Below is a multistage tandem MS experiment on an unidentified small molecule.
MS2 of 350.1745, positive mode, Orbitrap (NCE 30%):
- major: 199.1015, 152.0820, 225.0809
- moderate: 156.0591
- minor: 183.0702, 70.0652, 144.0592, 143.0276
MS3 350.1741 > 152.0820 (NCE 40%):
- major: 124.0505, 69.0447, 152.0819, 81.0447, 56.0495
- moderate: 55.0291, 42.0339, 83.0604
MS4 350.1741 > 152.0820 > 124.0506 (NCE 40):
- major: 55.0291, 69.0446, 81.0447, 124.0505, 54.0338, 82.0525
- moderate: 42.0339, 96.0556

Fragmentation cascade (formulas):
C15H24N7OS+ -(C8H14N4S)-> C7H10N3O+ -(C2H4)-> C5H6N3O+
{"adduct": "[M+H]+", "formula": "C15H23N7OS", "smiles": "CCc1nsc(N2CCN(C(=O)Nc3cn(C)nc3CC)CC2)n1"}
